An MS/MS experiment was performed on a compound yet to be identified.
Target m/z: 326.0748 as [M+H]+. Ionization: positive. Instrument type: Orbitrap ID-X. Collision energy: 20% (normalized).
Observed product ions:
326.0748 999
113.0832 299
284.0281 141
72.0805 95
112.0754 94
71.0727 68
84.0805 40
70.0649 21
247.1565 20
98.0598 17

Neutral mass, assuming [M+H]+: 326.0748 - 1.0073 = 325.0675 Da.
Elemental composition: C15H20BrNO2, -0.7 ppm, RDBE 6.
Fragment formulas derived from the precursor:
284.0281 C12H15BrNO2+, loss of propene (C3H6)
113.0832 C6H11NO+, loss of C9H10BrO
112.0754 C6H10NO+, loss of C9H11BrO
84.0805 C5H10N+, loss of C10H11BrO2
72.0805 C4H10N+, loss of C11H11BrO2
71.0727 C4H9N+, loss of C11H12BrO2
We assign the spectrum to 2-[2-bromo-4-(propan-2-yl)phenoxy]-1-(pyrrolidin-1-yl)ethanone, formula C15H20BrNO2, SMILES c1cc(OCC(=O)N2CCCC2)c(Br)cc1C(C)C.
